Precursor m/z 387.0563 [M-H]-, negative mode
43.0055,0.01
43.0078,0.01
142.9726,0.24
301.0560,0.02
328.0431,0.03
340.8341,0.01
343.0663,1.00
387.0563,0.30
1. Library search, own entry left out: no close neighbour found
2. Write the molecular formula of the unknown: C19H17ClN2O3S
3. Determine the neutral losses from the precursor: CO2 (carbon dioxide) to 343.0663
4. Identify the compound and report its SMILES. N(C(C)=O)c1cccc2c1c(Sc1ccc(Cl)cc1)c(C)n2CC(=O)O
5. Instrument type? Orbitrap ID-X
6. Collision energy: 15% (normalized)
